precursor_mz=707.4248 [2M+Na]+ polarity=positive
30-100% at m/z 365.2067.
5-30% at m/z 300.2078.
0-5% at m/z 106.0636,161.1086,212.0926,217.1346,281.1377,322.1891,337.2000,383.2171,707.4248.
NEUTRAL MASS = 342.2168
FORMULA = C18H26N6O
SMILES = CC(C(=O)N1CCN(c2ccccc2)CC1)n1nnnc1C(C)(C)C
INSTRUMENT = Bruker timsTOF Pro 2
COLLISION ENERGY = 20/40/60 eV combined
CCS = 281.9
